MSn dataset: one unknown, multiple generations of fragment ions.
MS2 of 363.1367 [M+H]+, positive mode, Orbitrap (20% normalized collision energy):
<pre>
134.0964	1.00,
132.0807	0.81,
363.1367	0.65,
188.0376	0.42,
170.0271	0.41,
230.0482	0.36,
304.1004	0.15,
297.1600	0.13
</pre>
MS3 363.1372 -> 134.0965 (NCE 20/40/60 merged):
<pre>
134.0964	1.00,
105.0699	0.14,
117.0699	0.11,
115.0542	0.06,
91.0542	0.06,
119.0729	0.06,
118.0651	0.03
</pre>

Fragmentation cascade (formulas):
C18H23N2O4S+ -(C9H11NO4S)-> C9H12N+
Question: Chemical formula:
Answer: C18H22N2O4S
Question: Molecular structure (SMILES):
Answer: CC(=O)N1CC2(C1)C(C(=O)N1CCc3ccccc3C1)CCS2(=O)=O
